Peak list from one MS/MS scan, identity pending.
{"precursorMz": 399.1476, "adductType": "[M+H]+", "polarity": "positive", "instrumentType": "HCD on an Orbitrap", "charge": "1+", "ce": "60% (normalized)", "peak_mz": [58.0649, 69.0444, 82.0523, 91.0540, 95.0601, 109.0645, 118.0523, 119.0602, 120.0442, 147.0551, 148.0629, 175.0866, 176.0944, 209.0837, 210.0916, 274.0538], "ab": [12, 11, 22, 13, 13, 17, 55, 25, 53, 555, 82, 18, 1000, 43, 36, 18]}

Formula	C20H22N4O3S
Groups	amide; aniline nitrogen; sulfonamide; benzene ring; imidazole
Smiles	Cc1ccc(S(=O)(=O)Nc2ccccc2C(=O)NCCCn2ccnc2)cc1
